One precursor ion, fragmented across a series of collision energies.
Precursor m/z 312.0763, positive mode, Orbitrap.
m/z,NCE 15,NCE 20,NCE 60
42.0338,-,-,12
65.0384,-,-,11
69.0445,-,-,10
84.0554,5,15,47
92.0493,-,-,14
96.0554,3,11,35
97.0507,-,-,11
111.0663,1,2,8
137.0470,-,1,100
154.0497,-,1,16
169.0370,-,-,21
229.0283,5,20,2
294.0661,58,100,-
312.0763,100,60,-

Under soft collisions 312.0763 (C11H14N5O4S+) leads; under hard collisions 137.0470 (C7H7NO2+) leads.
Question: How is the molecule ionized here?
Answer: [M+H]+
Question: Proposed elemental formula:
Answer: C11H13N5O4S
Question: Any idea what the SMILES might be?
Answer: Cc1ncc(S(=O)(=O)NCc2nncn2C)cc1C(=O)O
